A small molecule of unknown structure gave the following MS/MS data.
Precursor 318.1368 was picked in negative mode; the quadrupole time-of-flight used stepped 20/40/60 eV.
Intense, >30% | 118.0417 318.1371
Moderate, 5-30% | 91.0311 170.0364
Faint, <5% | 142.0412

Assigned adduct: [M-H]-. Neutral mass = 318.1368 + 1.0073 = 319.1441 Da.
Filtering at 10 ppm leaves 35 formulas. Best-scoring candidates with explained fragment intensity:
C15H18FN5O2 -1.2 ppm, 100%
C18H17N5O +2.4 ppm, 100%
C16H22N3O2P -2.8 ppm, 100%
C17H22ClN3O -3.3 ppm, 100%
C15H21N5OS -8.2 ppm, 100%
Tie-break: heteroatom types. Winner C18H17N5O (+2.4 ppm, RDBE 13); runner-up C15H18FN5O2 needs more element kinds.
Explaining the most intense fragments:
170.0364 C9H4N3O-, loss of C9H12N2
142.0412 C8H4N3-, loss of C10H12N2O
118.0417 C6H4N3-, loss of C12H12N2O
91.0311 C5H3N2-, loss of C13H13N3O
The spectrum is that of 6-{[(2S,3R)-1-cyclopropyl-5-oxo-2-(pyridin-3-yl)pyrrolidin-3-yl]amino}pyridine-3-carbonitrile, C18H17N5O, SMILES N#Cc1ccc(NC2CC(=O)N(C3CC3)C2c2cccnc2)nc1.
